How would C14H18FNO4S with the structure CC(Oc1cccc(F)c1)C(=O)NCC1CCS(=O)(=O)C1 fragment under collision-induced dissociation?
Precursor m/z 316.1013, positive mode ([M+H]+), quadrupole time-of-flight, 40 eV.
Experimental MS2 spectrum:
strong (>30%): 139.056
medium (5-30%): 91.054 95.029 109.045 111.061 119.049 133.032 140.107 150.059 176.075
weak (<5%): 101.039 110.060 110.097 112.075 121.045
CCS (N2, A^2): 171.9
